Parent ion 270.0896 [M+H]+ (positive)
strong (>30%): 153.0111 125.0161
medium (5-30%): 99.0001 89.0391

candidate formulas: C8H13F2N3O5 (0.0 ppm), C13H16ClNO3 (+1.7 ppm), C11H12FN3O4 (+4.2 ppm), C14H11N3O3 (+8.5 ppm), C12H13F2N3S (+9.3 ppm); 24 CHNOPSFCl formulas within 10 ppm
formula: C13H16ClNO3
fragments: 153.0111 C8H6ClO+, 125.0161 C7H6Cl+, 89.0391 C7H5+
smiles: CCC(C(=O)O)N(C)C(=O)c1cccc(Cl)c1C
instrument: Bruker timsTOF Pro 2
collision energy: 20/40/60 eV combined
ccs: 156.8
